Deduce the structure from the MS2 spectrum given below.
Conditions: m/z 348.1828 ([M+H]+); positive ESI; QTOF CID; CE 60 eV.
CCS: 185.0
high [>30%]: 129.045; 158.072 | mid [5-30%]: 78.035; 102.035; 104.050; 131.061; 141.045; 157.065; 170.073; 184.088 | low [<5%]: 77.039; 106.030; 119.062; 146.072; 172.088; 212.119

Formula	C20H21N5O
Smiles	CN(C(=O)c1ccccn1)C1CCN(c2ncnc3ccccc23)CC1
Name	N-methyl-N-[1-(quinazolin-4-yl)piperidin-4-yl]pyridine-2-carboxamide
